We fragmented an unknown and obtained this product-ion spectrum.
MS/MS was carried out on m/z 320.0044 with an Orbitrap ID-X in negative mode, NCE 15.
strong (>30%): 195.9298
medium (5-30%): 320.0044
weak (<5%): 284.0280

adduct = [M-H]-
precursor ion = C9H11ClN5O2S2-
fragments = 284.0280 C9H10N5O2S2-; 195.9298 C4H3ClNO2S2-
neutral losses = ClH (hydrogen chloride) to 284.0280
formula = C9H12ClN5O2S2
rdbe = 6
groups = sulfonamide, thiophene, aryl chloride
smiles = CN(C)c1n[nH]c(CNS(=O)(=O)c2sccc2Cl)n1
